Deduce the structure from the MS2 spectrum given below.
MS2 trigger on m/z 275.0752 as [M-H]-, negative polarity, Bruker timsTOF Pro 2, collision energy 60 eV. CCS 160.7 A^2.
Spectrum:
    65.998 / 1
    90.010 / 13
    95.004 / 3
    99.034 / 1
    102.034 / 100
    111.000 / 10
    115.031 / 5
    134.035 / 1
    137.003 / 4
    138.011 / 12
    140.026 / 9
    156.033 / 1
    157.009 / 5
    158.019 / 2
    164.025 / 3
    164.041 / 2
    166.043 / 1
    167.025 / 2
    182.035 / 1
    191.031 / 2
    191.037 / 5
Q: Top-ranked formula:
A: C13H10F2N4O
Q: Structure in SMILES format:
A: Cn1ncc(NC(=O)c2ccc(C#N)cc2)c1C(F)F
